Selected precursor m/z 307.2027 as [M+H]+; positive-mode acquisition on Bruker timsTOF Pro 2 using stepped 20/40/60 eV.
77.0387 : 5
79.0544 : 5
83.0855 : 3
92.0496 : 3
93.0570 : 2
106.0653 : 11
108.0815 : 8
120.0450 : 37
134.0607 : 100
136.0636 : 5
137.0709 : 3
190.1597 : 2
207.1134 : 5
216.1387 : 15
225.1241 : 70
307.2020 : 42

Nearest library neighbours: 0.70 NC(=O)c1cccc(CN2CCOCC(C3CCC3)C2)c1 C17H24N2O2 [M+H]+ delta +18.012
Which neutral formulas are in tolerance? C16H31ClO3 (-2.4 ppm), C17H26N2O3 (+3.5 ppm), C10H23FN8O2 (+8.6 ppm); 15 CHNOPSFCl formulas within 10 ppm
Which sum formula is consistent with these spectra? C17H26N2O3
Exercise: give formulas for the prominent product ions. 225.1241 C11H17N2O3+, 216.1387 C14H18NO+, 134.0607 C8H8NO+, 120.0450 C7H6NO+, 108.0815 C7H10N+, 106.0653 C7H8N+, 79.0544 C6H7+, 77.0387 C6H5+
What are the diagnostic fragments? 77.0387 = phenyl
Structure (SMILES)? CN(c1ccc(C(=O)NC(CO)CO)cc1)C1CCCCC1
